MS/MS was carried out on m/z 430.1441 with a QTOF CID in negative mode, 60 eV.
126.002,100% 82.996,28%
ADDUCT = [M+HCOO]-
FORMULA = C20H23N3O3S
FRAGMENTS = 126.002 C5H4NOS-; 82.996 C4H3S-
GROUPS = amide; benzene ring; piperidine; thiophene
SMILES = N(C(=O)c1cc(C(N)=O)cs1)C1CCN(C(=O)CCc2ccccc2)CC1
NAME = N2-[1-(3-phenylpropanoyl)piperidin-4-yl]thiophene-2,4-dicarboxamide
